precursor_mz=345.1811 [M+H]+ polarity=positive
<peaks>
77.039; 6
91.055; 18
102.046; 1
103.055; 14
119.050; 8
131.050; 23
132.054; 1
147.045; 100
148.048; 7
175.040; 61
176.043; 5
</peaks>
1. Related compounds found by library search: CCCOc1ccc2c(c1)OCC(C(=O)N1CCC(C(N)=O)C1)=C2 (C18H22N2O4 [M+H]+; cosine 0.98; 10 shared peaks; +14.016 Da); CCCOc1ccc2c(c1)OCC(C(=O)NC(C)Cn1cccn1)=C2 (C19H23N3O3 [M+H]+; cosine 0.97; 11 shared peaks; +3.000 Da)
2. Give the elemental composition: C19H24N2O4
3. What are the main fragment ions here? 175.040 C10H7O3+, 147.045 C9H7O2+, 131.050 C9H7O+
4. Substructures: amide, benzene ring, piperidine
5. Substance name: 1-(7-propoxy-2H-chromene-3-carbonyl)piperidine-3-carboxamide
6. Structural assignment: CCCOc1ccc2c(c1)OCC(C(=O)N1CCCC(C(N)=O)C1)=C2
7. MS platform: Bruker timsTOF Pro 2
8. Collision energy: 60 eV
9. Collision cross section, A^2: 190.1
